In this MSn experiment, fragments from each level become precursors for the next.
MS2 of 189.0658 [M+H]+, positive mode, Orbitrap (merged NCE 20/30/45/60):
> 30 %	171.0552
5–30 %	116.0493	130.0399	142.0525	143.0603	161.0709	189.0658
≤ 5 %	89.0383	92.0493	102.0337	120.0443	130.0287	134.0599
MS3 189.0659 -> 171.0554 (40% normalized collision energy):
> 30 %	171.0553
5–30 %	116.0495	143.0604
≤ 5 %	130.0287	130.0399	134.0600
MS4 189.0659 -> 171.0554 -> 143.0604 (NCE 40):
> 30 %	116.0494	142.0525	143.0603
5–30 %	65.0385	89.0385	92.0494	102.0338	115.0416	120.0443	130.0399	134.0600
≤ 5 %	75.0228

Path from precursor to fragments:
C10H9N2O2+ -(H2O)-> C10H7N2O+ -(CO)-> C9H7N2+
What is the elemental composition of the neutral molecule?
C10H8N2O2
What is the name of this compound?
2-(1H-imidazol-2-yl)benzoic acid
Suggested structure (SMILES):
O=C(O)c1ccccc1-c1ncc[nH]1
